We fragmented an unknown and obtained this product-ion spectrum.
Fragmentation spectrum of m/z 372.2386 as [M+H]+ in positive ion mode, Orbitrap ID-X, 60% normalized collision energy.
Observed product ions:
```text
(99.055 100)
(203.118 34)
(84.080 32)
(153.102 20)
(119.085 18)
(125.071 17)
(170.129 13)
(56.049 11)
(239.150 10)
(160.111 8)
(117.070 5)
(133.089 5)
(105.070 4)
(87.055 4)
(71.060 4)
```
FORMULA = C20H29N5O2
SMILES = O=C(NCCN1CCc2ccccc2C1)N1CCC(N2CCNC2=O)CC1
